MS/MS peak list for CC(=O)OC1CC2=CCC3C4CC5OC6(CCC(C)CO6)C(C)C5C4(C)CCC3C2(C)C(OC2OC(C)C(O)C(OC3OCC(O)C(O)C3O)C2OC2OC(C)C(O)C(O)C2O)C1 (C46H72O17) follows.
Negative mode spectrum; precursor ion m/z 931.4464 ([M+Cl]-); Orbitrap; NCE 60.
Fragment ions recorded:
59.014, 100 [C2H3O2-]
71.014, 94 [C3H3O2-]
73.029, 31 [C3H5O2-]
85.029, 37 [C4H5O2-]
89.024, 50 [C3H5O3-]
101.024, 52 [C4H5O3-]
113.025, 36 [C5H5O3-]
115.040, 20 [C5H7O3-]
